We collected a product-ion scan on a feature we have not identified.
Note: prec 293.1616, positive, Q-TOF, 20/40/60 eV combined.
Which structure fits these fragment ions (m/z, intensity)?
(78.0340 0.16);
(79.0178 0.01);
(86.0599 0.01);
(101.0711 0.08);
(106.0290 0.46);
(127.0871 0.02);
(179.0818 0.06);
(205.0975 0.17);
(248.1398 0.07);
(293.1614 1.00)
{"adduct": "[M+H]+", "formula": "C14H20N4O3", "smiles": "O1CCN(Cc2ccc(C#N)o2)CC1CN(C)CC(N)=O"}
